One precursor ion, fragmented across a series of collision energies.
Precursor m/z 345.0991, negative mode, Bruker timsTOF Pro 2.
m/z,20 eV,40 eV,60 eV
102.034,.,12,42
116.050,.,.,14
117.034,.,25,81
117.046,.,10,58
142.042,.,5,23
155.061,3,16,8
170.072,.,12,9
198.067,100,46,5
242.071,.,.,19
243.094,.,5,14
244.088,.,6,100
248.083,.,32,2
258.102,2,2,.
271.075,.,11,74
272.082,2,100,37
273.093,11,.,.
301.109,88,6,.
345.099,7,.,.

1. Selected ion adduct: [M-H]-
2. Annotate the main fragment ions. 301.109 C18H13N4O-, 272.082 C17H10N3O-
3. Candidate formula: C19H14N4O3
4. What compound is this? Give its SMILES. O=C(O)CCc1nc2ccccc2c2nc(=O)c(-c3ccccc3)nn12
